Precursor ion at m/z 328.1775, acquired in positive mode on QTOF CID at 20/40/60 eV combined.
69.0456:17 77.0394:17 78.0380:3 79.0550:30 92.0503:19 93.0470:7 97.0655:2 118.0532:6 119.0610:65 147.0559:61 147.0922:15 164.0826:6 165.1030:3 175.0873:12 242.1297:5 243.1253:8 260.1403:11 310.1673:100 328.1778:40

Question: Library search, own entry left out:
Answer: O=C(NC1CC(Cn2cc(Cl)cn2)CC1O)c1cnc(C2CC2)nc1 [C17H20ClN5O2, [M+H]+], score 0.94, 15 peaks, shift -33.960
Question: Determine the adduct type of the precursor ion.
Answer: [M+H]+
Question: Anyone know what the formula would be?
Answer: C17H21N5O2
Question: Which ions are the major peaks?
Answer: 310.1673 C17H20N5O+, 147.0559 C8H7N2O+, 119.0610 C7H7N2+, 92.0503 C6H6N+, 79.0550 C6H7+
Question: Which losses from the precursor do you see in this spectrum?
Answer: H2O (water) to 310.1673
Question: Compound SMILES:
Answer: O=C(NC1CC(Cn2cccn2)CC1O)c1cnc(C2CC2)nc1
Question: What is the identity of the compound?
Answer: rac-2-cyclopropyl-N-[(1R,2R)-2-hydroxy-4-[(1H-pyrazol-1-yl)methyl]cyclopentyl]pyrimidine-5-carboxamide
